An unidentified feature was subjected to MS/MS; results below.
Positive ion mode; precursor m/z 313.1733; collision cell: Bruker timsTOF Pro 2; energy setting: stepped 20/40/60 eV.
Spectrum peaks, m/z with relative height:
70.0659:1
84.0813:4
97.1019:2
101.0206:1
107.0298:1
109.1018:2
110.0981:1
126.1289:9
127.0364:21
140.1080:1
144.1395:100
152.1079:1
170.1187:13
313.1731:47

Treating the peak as [M+H]+ leaves a neutral of 313.1733 - 1.0073 = 312.1660 Da.
Elemental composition C16H22F2N2O2 (+3.5 ppm, RDBE 6), picked from 28 formulas within 10 ppm.
Product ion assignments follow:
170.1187 C9H16NO2+, loss of C7H7F2N
144.1395 C8H18NO+, loss of C8H5F2NO
127.0364 C7H5F2+, loss of C9H18N2O2
126.1289 C8H16N+, loss of C8H7F2NO2
84.0813 C5H10N+, loss of C11H13F2NO2; tetrahydropyridinium (piperidine type)
Compound: CC(CO)C1CCN(C(=O)NCc2cc(F)ccc2F)CC1; Formula: C16H22F2N2O2
The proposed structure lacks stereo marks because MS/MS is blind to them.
